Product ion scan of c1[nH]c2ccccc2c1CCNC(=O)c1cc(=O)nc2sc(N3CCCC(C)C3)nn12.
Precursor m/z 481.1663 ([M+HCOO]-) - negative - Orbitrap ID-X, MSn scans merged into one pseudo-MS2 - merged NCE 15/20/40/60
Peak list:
small, ≤ 5 %: 345.1385 65.9983. medium, 5–30 %: 249.0813 [C11H13N4OS-] 128.0283. large, > 30 %: 435.1604 [C22H23N6O2S-] 185.0717 [C11H9N2O-] 57.9754 41.9983 [CNO-].
